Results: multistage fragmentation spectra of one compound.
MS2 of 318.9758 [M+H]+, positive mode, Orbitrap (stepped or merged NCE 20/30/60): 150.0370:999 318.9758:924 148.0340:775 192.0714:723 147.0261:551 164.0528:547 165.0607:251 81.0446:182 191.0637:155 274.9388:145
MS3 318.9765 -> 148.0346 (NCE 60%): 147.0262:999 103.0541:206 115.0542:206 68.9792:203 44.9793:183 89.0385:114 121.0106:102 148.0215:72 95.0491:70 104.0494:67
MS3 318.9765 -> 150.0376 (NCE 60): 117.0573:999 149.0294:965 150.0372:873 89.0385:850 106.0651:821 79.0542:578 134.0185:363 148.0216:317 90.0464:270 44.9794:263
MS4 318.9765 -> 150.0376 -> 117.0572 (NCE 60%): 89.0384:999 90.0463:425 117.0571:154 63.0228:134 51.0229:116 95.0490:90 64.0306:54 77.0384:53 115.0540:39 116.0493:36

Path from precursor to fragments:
C10H12IN2S+ -(CH4IN2)-> C9H8S+
C10H12IN2S+ -(C2H4IN)-> C8H8NS+ -(HS)-> C8H7N+
{"formula": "C10H11IN2S", "name": "6-(4-iodo-2,5-dimethyl-3-thienyl)-1,6-dihydropyrimidine", "smiles": "Cc1sc(C)c(C2C=CNC=N2)c1I"}
